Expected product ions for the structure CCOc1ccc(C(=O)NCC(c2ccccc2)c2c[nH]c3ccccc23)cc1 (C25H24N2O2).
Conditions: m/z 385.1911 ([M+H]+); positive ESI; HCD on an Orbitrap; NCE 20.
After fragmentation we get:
  '149.0597' '1.000' "C9H9O2+"
  '166.0863' '0.027' "C9H12NO2+"
  '220.1122' '0.558' "C16H14N+"
  '268.1332' '0.271' "C17H18NO2+"
